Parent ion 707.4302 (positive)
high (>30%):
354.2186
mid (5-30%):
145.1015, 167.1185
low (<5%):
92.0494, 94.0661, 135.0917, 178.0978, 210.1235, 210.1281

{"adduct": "[2M+H]+", "formula": "C21H27N3O2", "fragments": "354.2186 C21H28N3O2+, 210.1235 C10H16N3O2+, 167.1185 C9H15N2O+, 145.1015 C11H13+", "smiles": "COCCN(Cc1cccnc1)C(=O)NC1CCCc2ccc(C)cc21", "instrument": "Bruker timsTOF Pro 2", "collision_energy": "stepped 20/40/60 eV", "ccs": "265.8"}
